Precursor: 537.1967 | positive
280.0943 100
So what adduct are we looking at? [2M+Na]+. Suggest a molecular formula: C15H15NO3. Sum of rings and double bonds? 9. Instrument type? Bruker timsTOF Pro 2. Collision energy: stepped 20/40/60 eV. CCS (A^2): 238.8.
